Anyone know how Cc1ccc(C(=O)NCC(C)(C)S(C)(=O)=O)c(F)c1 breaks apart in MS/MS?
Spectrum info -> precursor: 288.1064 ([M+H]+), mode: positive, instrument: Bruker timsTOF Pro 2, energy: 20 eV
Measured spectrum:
* (137.040, 100.0)
* (208.114, 63.0)
* (270.096, 2.4)
* (288.107, 21.6)
Ion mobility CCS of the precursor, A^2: 159.3
